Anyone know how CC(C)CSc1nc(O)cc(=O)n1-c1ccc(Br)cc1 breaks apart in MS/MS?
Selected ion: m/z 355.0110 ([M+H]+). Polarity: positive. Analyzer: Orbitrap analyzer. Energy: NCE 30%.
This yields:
57.0698[0.11] "C4H9+"
86.0236[0.22]
171.9757[0.10]
196.9709[0.04]
213.9321[0.05]
221.9549[0.03]
230.9586[0.26]
239.9654[0.16]
270.9536[0.02] "C9H8BrN2OS+"
287.0212[0.04]
298.9485[1.00] "C10H8BrN2O2S+"
355.0108[0.24] "C14H16BrN2O2S+"
